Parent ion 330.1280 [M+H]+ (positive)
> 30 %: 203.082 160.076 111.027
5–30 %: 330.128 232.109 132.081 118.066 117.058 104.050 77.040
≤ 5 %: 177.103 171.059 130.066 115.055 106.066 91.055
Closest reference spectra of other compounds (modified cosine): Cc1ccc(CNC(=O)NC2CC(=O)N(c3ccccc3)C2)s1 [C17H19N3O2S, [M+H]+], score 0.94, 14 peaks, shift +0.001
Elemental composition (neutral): C17H19N3O2S
Parent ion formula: C17H20N3O2S+
Which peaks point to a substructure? 77.040 = phenyl
Predicted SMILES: C(=O)(NCc1sccc1C)NC1CC(=O)N(c2ccccc2)C1
Instrument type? Bruker timsTOF Pro 2
Which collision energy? stepped 20/40/60 eV
CCS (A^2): 253.4
